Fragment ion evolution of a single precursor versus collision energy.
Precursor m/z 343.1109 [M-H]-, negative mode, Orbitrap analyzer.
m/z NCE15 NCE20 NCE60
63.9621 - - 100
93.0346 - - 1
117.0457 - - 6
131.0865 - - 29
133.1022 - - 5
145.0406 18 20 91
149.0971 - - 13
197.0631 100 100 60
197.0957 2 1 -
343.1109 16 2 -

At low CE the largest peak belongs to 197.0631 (C10H13O2S-); by high CE, 63.9621 (O2S-) is largest.
For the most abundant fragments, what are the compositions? 197.0631 C10H13O2S-; 145.0406 C8H5N2O-; 131.0865 C10H11-; 63.9621 O2S-
Q: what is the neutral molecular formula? C18H20N2O3S
Translate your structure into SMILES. CCC(C)c1ccc(S(=O)(=O)N2CC(=O)Nc3ccccc32)cc1
Name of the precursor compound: 4-[(4-sec-butylphenyl)sulfonyl]-3,4-dihydro-2(1H)-quinoxalinone
